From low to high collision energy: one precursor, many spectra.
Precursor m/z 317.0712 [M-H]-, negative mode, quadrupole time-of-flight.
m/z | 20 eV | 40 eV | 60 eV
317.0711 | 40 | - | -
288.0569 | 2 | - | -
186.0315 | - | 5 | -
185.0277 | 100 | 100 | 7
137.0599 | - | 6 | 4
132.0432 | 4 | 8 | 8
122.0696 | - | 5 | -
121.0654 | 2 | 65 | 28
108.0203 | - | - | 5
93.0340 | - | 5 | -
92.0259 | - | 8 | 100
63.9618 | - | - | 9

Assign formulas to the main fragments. 185.0277 C8H9O3S-; 121.0654 C8H9O-
Give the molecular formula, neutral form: C14H14N4O3S
Q: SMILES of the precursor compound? CCOc1cccc(S(=O)(=O)Nc2ccc3[nH]nnc3c2)c1
